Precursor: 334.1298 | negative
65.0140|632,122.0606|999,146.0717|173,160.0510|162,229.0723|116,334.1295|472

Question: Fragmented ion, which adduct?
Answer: [M-H]-
Question: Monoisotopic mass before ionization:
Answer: 335.1382
Question: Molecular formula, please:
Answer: C18H17N5O2
Question: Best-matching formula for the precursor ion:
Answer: C18H16N5O2-
Question: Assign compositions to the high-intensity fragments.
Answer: 122.0606 C7H8NO-
Question: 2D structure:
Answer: c1(C)ccc(O)cc1Nc1ccnc(Nc2cccc(C(N)=O)c2)n1
Question: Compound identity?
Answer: Lck inhibitor 2
Question: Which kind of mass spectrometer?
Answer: Orbitrap ID-X
Question: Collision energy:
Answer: 30% (normalized)
